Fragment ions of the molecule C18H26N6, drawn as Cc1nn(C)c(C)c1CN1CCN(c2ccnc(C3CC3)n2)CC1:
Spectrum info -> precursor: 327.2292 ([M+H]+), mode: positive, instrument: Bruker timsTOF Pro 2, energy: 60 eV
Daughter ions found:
strong (>30%): 123.092 148.087
medium (5-30%): 119.061 120.068 134.072 162.103 176.118 203.129
